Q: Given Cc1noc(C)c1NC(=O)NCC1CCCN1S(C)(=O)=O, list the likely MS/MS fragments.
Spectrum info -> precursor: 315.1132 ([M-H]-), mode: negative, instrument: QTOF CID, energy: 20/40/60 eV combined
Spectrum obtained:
76.971=22 [CHO2S-] 93.998=4 [CH4NO2S-] 125.071=8 [C6H9N2O-]
177.070=28 [C6H13N2O2S-] 196.110=100 [C9H14N3O2-] 203.050=14 [C7H11N2O3S-]
300.090=13 [C11H16N4O4S-] 315.115=26 [C12H19N4O4S-]
Ion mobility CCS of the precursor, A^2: 171.8
